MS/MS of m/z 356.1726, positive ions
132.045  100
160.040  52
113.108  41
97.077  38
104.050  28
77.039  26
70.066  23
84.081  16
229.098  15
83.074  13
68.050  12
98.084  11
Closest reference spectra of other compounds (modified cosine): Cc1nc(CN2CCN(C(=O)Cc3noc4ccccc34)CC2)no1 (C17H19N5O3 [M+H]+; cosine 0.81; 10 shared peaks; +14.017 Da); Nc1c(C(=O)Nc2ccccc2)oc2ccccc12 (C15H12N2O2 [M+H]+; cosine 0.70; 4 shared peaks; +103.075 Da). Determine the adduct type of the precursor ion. [M+H]+. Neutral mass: 355.1644. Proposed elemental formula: C18H21N5O3. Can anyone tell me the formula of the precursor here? C18H22N5O3+. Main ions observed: 160.040 C9H6NO2+; 132.045 C8H6NO+; 113.108 C6H13N2+. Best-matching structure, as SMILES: Cc1noc(C(C)N2CCN(C(=O)Cc3noc4ccccc34)CC2)n1. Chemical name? 2-(1,2-benzoxazol-3-yl)-1-{4-[1-(3-methyl-1,2,4-oxadiazol-5-yl)ethyl]piperazin-1-yl}ethan-1-one. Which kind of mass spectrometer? Bruker timsTOF Pro 2. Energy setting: 60 eV. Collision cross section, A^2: 183.0.
